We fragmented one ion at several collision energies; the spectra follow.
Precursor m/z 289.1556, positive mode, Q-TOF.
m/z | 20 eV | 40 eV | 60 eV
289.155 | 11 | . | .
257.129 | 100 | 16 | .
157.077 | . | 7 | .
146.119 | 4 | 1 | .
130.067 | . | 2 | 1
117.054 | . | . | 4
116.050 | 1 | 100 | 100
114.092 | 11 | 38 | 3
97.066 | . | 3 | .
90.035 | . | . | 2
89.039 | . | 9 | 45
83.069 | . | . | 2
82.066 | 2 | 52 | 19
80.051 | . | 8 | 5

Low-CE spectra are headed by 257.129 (C15H17N2O2+); high-CE spectra are headed by 116.050 (C8H6N+).
Precursor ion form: [M+H]+. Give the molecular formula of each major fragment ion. 257.129 C15H17N2O2+; 116.050 C8H6N+; 114.092 C6H12NO+; 89.039 C7H5+; 82.066 C5H8N+. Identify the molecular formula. C16H20N2O3. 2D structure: COCC1CC(OC)CN1C(=O)Cc1ccc(C#N)cc1.
